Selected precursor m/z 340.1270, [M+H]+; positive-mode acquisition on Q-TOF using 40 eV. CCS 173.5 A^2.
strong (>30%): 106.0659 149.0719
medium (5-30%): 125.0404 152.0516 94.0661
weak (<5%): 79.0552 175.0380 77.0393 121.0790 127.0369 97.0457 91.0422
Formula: C16H16F3N3O2
Groups: urea, benzene ring, pyridine, aryl fluoride
Smiles: Cc1ccncc1CNC(=O)NCc1c(F)cccc1OC(F)F
